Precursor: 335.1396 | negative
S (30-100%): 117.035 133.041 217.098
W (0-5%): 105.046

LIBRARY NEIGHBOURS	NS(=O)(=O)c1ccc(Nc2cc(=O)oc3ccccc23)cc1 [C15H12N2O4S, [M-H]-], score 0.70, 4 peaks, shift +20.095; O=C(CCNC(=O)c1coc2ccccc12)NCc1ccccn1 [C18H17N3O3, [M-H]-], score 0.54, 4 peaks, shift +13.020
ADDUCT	[M-H]-
NEUTRAL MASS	336.1474
CANDIDATE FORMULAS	C20H20N2O3 (-1.5 ppm), C13H17FN8O2 (+3.1 ppm), C13H20N8OS (-3.6 ppm); 28 CHNOPSFCl formulas within 5 ppm
FORMULA	C20H20N2O3
FRAGMENTS	217.098 C12H13N2O2-, 133.041 C7H5N2O-, 117.035 C8H5O-
GROUPS	amide; benzene ring; furan
SMILES	CC(C)CC(=O)Nc1ccc(NC(=O)c2cc3ccccc3o2)cc1
INSTRUMENT	Orbitrap ID-X
COLLISION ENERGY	60% (normalized)
